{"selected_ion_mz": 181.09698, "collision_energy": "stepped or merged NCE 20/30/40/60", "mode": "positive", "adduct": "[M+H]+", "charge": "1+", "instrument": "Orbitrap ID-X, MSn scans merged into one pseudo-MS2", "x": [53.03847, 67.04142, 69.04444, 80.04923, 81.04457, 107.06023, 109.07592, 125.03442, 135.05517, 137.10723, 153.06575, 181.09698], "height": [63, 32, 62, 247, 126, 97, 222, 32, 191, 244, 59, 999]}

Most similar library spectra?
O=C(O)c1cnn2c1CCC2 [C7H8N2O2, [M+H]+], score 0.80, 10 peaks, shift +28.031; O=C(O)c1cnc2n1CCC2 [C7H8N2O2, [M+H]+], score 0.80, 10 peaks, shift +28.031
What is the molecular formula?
C9H12N2O2
Identify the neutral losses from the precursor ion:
CO2 (carbon dioxide) to 137.10723
What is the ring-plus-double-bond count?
5
Top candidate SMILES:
CCn1ncc(C(=O)O)c1C1CC1
